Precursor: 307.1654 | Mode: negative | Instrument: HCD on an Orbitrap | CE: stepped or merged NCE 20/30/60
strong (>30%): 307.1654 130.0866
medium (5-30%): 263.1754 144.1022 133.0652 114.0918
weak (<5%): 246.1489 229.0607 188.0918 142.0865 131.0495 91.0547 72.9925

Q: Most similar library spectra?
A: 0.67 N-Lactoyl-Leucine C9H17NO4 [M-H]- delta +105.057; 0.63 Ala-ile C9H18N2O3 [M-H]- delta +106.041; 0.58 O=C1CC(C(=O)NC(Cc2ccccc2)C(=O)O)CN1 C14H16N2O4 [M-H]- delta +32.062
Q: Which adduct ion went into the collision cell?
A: [M-H]-
Q: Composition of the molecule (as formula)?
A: C16H24N2O4
Q: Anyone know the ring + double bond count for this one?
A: 6
Q: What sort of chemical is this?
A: Peptidomimetics / Hybrid peptides
Q: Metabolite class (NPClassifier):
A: Amino acids and Peptides; Small peptides
Q: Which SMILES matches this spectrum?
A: C(=O)(NC(CC(C)C)C(=O)O)C(O)C(N)Cc1ccccc1
Q: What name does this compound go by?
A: Bestatin
Q: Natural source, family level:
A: Streptomycetaceae
